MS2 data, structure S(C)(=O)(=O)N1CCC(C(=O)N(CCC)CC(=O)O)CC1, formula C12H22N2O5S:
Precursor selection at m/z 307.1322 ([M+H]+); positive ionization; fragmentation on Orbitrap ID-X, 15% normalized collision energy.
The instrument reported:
- m/z:72.081 ab:31 annotation:C4H10N+
- m/z:118.086 ab:100 annotation:C5H12NO2+
- m/z:162.059 ab:62 annotation:C6H12NO2S+
- m/z:190.053 ab:44 annotation:C7H12NO3S+
- m/z:208.064 ab:11
- m/z:289.122 ab:30 annotation:C12H21N2O4S+
- m/z:307.133 ab:37 annotation:C12H23N2O5S+
